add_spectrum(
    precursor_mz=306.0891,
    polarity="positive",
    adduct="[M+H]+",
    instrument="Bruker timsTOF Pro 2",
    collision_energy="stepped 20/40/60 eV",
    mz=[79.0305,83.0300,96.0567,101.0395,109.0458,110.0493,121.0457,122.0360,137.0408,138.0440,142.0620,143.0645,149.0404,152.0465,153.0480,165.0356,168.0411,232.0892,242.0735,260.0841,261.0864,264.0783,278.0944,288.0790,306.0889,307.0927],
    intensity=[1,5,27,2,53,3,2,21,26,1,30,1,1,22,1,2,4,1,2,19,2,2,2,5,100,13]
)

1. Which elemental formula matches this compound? C14H12FN3O4
2. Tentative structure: O=C(O)Cn1ccc(NC(=O)C2Cc3cc(F)ccc3O2)n1
3. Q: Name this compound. 2-[3-(5-fluoro-2,3-dihydro-1-benzofuran-2-amido)-1H-pyrazol-1-yl]acetic acid
